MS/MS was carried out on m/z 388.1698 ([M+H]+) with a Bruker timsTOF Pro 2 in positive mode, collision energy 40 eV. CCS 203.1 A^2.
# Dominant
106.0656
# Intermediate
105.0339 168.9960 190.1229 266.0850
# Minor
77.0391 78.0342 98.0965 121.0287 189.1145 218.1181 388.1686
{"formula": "C20H25N3O3S", "smiles": "O=C(NCCc1ccccn1)c1cccc(S(=O)(=O)N2CCCCCC2)c1"}
